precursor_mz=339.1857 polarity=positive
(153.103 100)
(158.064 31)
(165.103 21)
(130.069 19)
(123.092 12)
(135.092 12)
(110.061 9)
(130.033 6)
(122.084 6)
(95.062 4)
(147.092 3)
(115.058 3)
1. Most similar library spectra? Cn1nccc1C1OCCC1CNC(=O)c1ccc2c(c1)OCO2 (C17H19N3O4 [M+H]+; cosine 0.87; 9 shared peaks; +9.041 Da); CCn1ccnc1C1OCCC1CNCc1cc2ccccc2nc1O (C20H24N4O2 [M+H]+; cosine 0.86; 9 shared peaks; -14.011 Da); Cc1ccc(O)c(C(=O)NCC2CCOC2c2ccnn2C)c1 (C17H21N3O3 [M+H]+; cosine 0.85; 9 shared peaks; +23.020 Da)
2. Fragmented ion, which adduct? [M+H]+
3. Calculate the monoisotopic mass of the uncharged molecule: 338.1776
4. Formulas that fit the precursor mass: C16H26N4O2S (+2.3 ppm), C13H24F2N4O4 (+5.5 ppm), C13H30N4O2S2 (-7.7 ppm), C13H22N8O3 (-9.1 ppm); 36 CHNOPSFCl formulas within 10 ppm
5. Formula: C16H26N4O2S
6. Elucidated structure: CSC1CCN(C(=O)NCC2CCOC2c2ccnn2C)CC1
7. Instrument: Bruker timsTOF Pro 2
8. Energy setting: 40 eV
9. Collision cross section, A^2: 173.6
